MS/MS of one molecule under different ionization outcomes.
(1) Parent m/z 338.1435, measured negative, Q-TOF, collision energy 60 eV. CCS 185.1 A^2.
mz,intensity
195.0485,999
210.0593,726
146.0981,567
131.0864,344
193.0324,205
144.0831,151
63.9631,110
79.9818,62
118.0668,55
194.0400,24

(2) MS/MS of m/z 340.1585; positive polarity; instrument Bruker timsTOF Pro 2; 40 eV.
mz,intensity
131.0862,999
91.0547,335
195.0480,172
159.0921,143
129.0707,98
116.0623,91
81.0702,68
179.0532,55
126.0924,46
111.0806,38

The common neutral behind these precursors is 339.1508 from 338.1435 as [M-H]-, 339.1512 from 340.1585 as [M+H]+.
- Molecular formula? C17H25NO4S
- Determine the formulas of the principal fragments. from the [M-H]- precursor, 210.0593 C10H12NO2S-; 195.0485 C10H11O2S-; 193.0324 C10H9O2S-; 131.0864 C10H11-; 63.9631 O2S-
- Any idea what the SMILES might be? O=S(=O)(NCC1(CCO)CCOC1)c1ccc2c(c1)CCCC2
- Title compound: N-{[3-(2-hydroxyethyl)oxolan-3-yl]methyl}-5,6,7,8-tetrahydronaphthalene-2-sulfonamide
